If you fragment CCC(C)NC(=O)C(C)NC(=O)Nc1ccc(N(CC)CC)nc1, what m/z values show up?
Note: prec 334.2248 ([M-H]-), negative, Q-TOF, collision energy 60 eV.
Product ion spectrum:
+++ (30-100%) | 120.0563
++ (5-30%) | 135.0785 135.0832
+ (0-5%) | 169.0952
CCS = 190.3
